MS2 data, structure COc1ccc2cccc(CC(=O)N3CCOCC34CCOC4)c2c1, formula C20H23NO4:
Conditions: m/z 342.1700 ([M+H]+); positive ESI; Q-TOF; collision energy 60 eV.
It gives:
mz = [171.0808, 128.0626, 156.0573, 141.0699, 83.0501, 115.0555]
RelativeIntensity = [100, 61, 21, 6, 3, 2]
ion = ["C12H11O+", "C10H8+", "C11H8O+", "C11H9+", "C5H7O+", "C9H7+"]
CCS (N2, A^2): 175.8
